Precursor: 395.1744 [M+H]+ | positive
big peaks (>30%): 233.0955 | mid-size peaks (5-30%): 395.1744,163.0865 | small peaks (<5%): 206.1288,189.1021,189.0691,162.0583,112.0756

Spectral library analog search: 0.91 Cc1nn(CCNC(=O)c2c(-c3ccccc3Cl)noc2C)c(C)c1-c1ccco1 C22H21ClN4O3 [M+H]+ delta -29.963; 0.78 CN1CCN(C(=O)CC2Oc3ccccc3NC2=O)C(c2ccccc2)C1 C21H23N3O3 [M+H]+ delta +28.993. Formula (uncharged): C18H26N4O4S. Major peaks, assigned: 233.0955 C9H17N2O3S+; 189.1021 C11H13N2O+; 163.0865 C9H11N2O+. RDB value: 8. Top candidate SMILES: Cc1nn(CCNC(=O)C2CCN(S(C)(=O)=O)CC2)c(C)c1-c1ccco1. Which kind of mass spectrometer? Orbitrap ID-X. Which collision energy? NCE 30.
